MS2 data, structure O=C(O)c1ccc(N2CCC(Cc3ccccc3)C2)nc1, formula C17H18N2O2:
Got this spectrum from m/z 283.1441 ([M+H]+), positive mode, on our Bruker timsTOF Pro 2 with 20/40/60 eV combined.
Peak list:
# mz	rel_int	Annotation
283.1452	1.00	C17H19N2O2+
151.0508	0.44	C7H7N2O2+
91.0549	0.16	C7H7+
122.0243	0.08	C6H4NO2+
133.0404	0.06	C7H5N2O+
117.0705	0.05	C9H9+
78.0347	0.04	C5H4N+
105.0455	0.03	C6H5N2+
115.0547	0.03	C9H7+
